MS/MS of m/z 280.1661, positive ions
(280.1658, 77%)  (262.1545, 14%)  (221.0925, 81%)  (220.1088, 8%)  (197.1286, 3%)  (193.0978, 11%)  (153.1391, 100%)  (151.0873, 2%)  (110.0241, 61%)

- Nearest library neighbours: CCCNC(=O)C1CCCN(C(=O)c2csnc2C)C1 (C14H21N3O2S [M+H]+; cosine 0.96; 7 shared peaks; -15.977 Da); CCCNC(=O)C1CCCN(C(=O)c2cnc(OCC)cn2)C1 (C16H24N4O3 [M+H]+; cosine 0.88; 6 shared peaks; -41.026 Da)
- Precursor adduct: [M+H]+
- Which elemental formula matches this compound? C14H21N3O3
- Which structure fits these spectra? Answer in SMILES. C(=O)(NCCC)C1CCCN(C(=O)c2ncoc2C)C1
- MS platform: Bruker timsTOF Pro 2
- Energy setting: 20 eV
- CCS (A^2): 163.7
